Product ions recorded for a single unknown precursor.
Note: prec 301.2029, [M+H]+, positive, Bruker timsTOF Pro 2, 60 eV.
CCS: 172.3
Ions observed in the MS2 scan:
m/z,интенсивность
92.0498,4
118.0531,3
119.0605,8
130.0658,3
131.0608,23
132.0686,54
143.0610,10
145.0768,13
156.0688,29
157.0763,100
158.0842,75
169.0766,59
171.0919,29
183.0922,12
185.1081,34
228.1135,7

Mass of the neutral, [M+H]+ basis: 301.2029 - 1.0073 = 300.1956 Da
A 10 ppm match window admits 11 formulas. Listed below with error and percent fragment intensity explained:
C17H24N4O +2.0 ppm, 100%
C12H24F4N4 +6.4 ppm, 1%
C10H21FN10 +7.2 ppm, 68%
Selected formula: C17H24N4O (error +2.0 ppm, RDBE 8).
Peak-by-peak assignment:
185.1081 C12H13N2+, loss of C5H12N2O
169.0766 C11H9N2+, loss of C6H16N2O
158.0842 C10H10N2+, loss of C7H15N2O
157.0763 C10H9N2+, loss of C7H16N2O
132.0686 C8H8N2+, loss of C9H17N2O
Substructure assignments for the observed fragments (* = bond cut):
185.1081 *CCC(CC*)c1nc2ccccc2[nH]1
132.0686 *C(*)c1nc2ccccc2[nH]1
Identification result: 4-(1H-1,3-benzodiazol-2-yl)-N-methyl-N-(propan-2-yl)piperidine-1-carboxamide (C17H24N4O) with SMILES CC(C)N(C)C(=O)N1CCC(c2nc3ccccc3[nH]2)CC1.
